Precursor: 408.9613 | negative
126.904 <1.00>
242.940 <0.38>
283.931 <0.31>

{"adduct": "[M-H]-", "formula": "C14H11IN4OS", "fragments": "126.904 I-", "diagnostic_ions": "126.904 = iodide", "groups": "ketone; aniline nitrogen; benzene ring; thiophene", "smiles": "CC(=O)c1nnc(-c2cccs2)n1Nc1ccc(I)cc1", "instrument": "Orbitrap ID-X", "collision_energy": "NCE 20/30/60 merged"}
